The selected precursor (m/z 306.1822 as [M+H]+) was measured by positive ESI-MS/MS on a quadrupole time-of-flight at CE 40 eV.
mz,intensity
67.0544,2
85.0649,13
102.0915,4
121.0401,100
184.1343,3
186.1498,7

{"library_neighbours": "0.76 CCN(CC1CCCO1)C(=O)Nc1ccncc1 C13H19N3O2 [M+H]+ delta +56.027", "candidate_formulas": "C16H23N3O3 (+3.2 ppm), C14H20FN7 (-4.9 ppm), C11H24ClN7O (+6.0 ppm), C10H24N7O2P (+6.6 ppm), C11H23F4N3O2 (+7.5 ppm); 17 CHNOPSFCl formulas within 10 ppm", "formula": "C16H23N3O3", "precursor_ion": "C16H24N3O3+", "fragments": "186.1498 C10H20NO2+; 121.0401 C6H5N2O+; 102.0915 C5H12NO+; 85.0649 C5H9O+", "rdbe": "7", "groups": "urea, pyridine", "smiles": "O=C(Nc1cccnc1)N(CC1CCCO1)CC1CCCO1"}
